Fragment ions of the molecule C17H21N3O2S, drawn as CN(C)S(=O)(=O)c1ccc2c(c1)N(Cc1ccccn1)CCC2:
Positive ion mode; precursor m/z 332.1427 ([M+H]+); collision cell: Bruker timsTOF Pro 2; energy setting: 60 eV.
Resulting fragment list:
strong (>30%): 130.0660 [C9H8N+] 132.0816 [C9H10N+] 167.0742 [C12H9N+] 168.0812
medium (5-30%): 93.0584 [C6H7N+] 115.0551 [C9H7+] 117.0583 [C8H7N+] 118.0660 [C8H8N+] 141.0706 145.0893 [C10H11N+] 166.0668 [C9H12NS+] 180.0736 193.0793 [C10H13N2S+] 194.0925 195.0935 [C10H15N2S+] 207.0984
